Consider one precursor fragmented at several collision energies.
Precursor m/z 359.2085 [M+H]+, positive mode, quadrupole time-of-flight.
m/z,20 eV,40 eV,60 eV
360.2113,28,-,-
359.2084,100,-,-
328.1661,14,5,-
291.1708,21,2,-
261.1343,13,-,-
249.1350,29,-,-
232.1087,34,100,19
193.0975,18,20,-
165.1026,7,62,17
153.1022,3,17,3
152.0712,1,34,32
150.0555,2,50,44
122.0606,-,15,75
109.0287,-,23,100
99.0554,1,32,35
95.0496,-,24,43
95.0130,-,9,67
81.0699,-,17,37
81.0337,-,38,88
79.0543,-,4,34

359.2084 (C19H27N4O3+) rules the low-energy spectrum, and 109.0287 (C6H5O2+) rules the high-energy one.
Formula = C19H26N4O3
Smiles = CN1CCN(C(=O)c2ccc(Cn3cccn3)o2)CCC12CCOCC2
